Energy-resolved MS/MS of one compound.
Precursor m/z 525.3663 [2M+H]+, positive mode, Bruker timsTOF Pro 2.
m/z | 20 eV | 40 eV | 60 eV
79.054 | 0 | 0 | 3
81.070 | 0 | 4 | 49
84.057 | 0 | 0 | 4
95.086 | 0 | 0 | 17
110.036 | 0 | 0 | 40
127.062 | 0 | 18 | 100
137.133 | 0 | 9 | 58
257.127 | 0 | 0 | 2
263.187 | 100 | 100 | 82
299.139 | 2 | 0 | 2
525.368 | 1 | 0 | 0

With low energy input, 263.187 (C14H23N4O+) is the prominent product ion; with high energy input, 127.062 (C4H7N4O+) is.
1. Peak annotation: 263.187 C14H23N4O+; 137.133 C10H17+; 127.062 C4H7N4O+; 110.036 C4H4N3O+; 95.086 C7H11+; 81.070 C6H9+
2. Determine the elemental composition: C14H22N4O
3. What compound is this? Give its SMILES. CC1(C)C2CCC1(C)C(NC(=O)Nc1cn[nH]c1)C2
